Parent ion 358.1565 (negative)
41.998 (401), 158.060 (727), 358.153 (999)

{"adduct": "[M-H]-", "candidate_formulas": "C14H23ClFN7O (+0.3 ppm), C22H21N3O2 (+1.1 ppm), C14H31ClFN3S2 (+1.6 ppm), C12H28ClFN5O2P (-4.3 ppm); 34 CHNOPSFCl formulas within 5 ppm", "formula": "C22H21N3O2", "fragments": "41.998 CNO-", "diagnostic_ions": "41.998 = cyanate", "smiles": "CC(C)n1ccc2c(NC(=O)c3cn(C)c(=O)c4ccccc34)cccc21", "instrument": "Orbitrap ID-X", "collision_energy": "stepped or merged NCE 20/30/60"}
